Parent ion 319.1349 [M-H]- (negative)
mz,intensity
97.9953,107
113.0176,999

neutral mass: 320.1419
formula: C14H20N6OS
fragments: 113.0176 C4H5N2S-; 97.9953 C3H2N2S-
smiles: Cc1csc(NC(=O)NCCCc2nnc3n2CCCC3)n1
name: 3-(4-methyl-1,3-thiazol-2-yl)-1-(3-{5H,6H,7H,8H-[1,2,4]triazolo[4,3-a]pyridin-3-yl}propyl)urea
instrument: Bruker timsTOF Pro 2
collision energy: 40 eV
ccs: 174.4
